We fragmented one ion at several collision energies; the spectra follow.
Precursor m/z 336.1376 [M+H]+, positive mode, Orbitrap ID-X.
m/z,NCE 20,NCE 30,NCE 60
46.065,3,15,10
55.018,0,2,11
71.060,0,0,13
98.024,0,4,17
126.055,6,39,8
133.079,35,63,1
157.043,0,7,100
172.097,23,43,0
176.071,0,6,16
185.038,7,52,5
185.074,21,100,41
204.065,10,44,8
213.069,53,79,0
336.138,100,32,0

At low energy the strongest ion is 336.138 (C16H22N3O3S+), but at high energy 157.043 (C6H9N2OS+) outgrows it.
- Main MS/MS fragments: 213.069 C9H13N2O2S+, 204.065 C11H10NO3+, 185.074 C8H13N2OS+, 185.038 C7H9N2O2S+, 176.071 C10H10NO2+, 157.043 C6H9N2OS+, 133.079 C5H13N2S+, 126.055 C6H8NO2+
- Which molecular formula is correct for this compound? C16H21N3O3S
- Proposed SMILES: CCN=C1SC(C(=O)Nc2ccccc2OC)CC(=O)N1CC
